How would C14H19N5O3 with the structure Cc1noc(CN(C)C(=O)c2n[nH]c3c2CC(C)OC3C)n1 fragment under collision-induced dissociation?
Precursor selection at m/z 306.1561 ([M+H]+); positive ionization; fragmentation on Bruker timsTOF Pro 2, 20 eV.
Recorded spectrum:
179.083 100
306.156 8
161.072 6
288.146 6
135.056 3
222.125 2
197.093 2
